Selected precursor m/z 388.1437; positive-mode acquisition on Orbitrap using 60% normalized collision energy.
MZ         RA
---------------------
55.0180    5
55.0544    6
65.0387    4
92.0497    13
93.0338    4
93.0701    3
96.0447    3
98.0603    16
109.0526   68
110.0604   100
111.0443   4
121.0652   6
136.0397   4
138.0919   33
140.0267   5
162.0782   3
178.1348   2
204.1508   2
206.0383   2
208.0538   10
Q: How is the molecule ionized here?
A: [M+H]+
Q: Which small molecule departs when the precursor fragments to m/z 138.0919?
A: C12H11ClN2O2
Q: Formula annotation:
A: C20H22ClN3O3
Q: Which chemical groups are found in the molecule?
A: lactam; urea; benzene ring; aryl chloride
Q: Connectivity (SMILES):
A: CCOc1ccccc1NC(=O)NCC1CC(=O)N(c2ccc(Cl)cc2)C1
